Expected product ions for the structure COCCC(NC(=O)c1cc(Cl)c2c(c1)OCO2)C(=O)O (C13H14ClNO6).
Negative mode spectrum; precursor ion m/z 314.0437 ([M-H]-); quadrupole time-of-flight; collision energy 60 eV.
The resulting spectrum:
strong (30-100%): [89.0032, 124.9808]
medium (5-30%): [131.0372]
weak (0-5%): [91.0178, 117.0211]
Ion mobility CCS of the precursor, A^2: 176.2
